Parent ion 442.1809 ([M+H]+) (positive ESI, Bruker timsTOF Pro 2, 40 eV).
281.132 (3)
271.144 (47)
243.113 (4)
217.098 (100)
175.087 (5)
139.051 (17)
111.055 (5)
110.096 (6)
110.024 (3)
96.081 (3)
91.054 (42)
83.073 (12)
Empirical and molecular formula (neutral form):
C23H27N3O4S
Annotated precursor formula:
C23H28N3O4S+
Class-specific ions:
91.054 = benzyl/tropylium
Degree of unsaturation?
12
Suggested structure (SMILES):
Cc1cccc(S(=O)(=O)NC2CCN(C3CC(=O)N(Cc4ccccc4)C3=O)CC2)c1
